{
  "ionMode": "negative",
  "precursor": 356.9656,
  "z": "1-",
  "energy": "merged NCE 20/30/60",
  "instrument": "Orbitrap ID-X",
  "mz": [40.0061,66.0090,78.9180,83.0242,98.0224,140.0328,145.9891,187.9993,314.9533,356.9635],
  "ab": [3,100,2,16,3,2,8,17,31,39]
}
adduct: [M-H]-
formula: C11H11BrN4O3S
smiles: c1cc(Br)ccc1CS(=O)(=O)c1nc(NC(C)=O)n[nH]1
name: N-{3-[(4-bromobenzyl)sulfonyl]-1H-1,2,4-triazol-5-yl}acetamide
